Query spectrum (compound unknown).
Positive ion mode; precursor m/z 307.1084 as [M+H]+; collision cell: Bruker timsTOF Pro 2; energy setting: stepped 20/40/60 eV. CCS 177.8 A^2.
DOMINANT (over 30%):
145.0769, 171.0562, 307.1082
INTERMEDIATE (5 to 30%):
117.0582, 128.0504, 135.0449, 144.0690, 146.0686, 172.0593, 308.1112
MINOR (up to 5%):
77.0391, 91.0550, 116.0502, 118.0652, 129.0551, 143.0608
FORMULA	C18H14N2O3
SMILES	O=C(Cc1ccc2c(c1)OCO2)Nc1ccc2ncccc2c1
NAME	2-(1,3-dioxaindan-5-yl)-N-(quinolin-6-yl)acetamide
